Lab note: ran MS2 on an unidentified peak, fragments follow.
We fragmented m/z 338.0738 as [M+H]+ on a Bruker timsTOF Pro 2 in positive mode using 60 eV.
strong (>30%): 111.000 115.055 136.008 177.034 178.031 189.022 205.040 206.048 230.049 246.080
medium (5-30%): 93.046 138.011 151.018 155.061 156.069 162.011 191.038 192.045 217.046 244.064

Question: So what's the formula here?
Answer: C15H16ClN3O2S
Question: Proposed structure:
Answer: O=S1(=O)CCCC1CNc1ccc(-c2ccccc2Cl)nn1
